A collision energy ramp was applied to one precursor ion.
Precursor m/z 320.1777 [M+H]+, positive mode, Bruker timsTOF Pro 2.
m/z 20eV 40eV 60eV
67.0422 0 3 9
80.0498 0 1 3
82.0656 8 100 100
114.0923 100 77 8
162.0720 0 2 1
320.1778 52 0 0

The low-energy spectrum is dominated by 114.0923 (C6H12NO+), the high-energy spectrum by 82.0656 (C5H8N+).
FORMULA	C17H22FN3O2
SMILES	c1c(F)ccc2[nH]cc(CCNC(=O)C3CC(OC)CN3C)c12
